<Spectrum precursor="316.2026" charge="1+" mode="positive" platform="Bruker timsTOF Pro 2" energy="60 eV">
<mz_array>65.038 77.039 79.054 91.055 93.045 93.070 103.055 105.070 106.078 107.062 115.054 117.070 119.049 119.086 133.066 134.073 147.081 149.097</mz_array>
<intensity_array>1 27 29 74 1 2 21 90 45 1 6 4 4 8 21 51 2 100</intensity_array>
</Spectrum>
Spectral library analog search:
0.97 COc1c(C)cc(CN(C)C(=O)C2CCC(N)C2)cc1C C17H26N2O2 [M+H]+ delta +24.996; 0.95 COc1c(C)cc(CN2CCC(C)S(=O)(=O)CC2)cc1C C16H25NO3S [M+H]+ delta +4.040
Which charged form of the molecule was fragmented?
[M+H]+
Determine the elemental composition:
C18H25N3O2
Compute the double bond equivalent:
8
Q: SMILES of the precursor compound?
c1(C)cc(CN(C)c2cc(C)nc(COC)n2)cc(C)c1OC
